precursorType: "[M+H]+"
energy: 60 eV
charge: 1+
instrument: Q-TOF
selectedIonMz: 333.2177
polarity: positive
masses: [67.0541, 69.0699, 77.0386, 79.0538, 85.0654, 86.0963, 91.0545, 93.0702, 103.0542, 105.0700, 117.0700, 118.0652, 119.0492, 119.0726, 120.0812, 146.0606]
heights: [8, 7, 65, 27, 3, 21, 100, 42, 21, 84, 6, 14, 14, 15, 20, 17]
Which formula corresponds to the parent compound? C19H28N2O3. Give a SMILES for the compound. CC(NC(=O)NCc1ccc(COC2CCOCC2)cc1)C1CC1. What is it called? 3-(1-cyclopropylethyl)-1-({4-[(oxan-4-yloxy)methyl]phenyl}methyl)urea.
